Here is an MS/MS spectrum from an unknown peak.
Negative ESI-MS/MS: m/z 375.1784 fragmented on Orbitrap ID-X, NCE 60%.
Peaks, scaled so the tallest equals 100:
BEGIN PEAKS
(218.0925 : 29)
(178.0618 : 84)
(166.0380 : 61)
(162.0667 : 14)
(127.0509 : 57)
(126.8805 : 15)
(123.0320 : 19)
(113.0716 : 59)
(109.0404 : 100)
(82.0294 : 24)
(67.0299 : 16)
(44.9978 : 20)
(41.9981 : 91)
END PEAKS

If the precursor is [M-H]-, then M = 375.1784 + 1.0073 = 376.1857 Da.
Neutral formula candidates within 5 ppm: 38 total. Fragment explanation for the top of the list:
C17H24N6O4 -0.6 ppm, 97%
C12H25ClN10O2 +1.7 ppm, 97%
C11H25N10O3P +2.1 ppm, 97%
C14H25FN6O5 -3.6 ppm, 93%
Equal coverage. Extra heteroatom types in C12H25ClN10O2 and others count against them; C17H24N6O4 stands (-0.6 ppm, RDBE 9).
Here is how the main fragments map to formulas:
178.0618 C8H8N3O2-, loss of C9H15N3O2
127.0509 C5H7N2O2-, loss of C12H16N4O2
113.0716 C5H9N2O-, loss of C12H14N4O3
109.0404 C5H5N2O-, loss of C12H18N4O3
41.9981 CNO-, loss of C16H23N5O3; cyanate
These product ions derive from Cn1cncc1CC(NC(=O)C1CCC(=O)N1)C(=O)N1CCCC1C(N)=O, molecular formula C17H24N6O4.
Stereoisomers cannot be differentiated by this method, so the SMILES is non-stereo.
